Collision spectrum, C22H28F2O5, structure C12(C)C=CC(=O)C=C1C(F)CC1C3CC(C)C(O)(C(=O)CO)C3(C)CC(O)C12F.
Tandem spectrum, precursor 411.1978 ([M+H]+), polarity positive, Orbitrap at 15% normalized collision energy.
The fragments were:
295.1694 38
279.1394 38
277.1599 59
253.1230 100
237.1284 41
235.1121 55
135.0807 36
121.0646 42
